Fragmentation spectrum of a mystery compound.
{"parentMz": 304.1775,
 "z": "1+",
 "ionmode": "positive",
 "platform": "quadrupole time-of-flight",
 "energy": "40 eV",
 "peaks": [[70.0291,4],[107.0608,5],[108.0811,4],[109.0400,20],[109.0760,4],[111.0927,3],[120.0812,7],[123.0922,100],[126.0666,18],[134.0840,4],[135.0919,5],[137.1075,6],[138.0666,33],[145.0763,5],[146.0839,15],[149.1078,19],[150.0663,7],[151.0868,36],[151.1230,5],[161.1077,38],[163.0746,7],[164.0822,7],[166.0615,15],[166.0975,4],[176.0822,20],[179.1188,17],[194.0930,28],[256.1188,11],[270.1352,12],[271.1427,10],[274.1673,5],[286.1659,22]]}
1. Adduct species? [M+H]+
2. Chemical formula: C15H21N5O2
3. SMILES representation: c1(NC2CCOC2c2c(C)nn(C)c2C)nccc(OC)n1
